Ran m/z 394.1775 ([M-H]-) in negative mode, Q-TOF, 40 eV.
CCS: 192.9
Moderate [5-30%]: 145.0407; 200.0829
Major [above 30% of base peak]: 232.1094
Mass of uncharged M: 395.1845. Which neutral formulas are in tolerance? C22H25N3O4 (+0.7 ppm), C19H26FN3O5 (-2.2 ppm), C19H32ClF2NOS (-3.4 ppm); 82 CHNOPSFCl formulas within 10 ppm. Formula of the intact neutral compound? C22H25N3O4. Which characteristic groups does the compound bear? amide; methoxy; benzene ring; pyrimidine. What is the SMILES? COCCN(Cc1nc2ccccc2c(=O)[nH]1)C(=O)Cc1cc(C)ccc1OC.
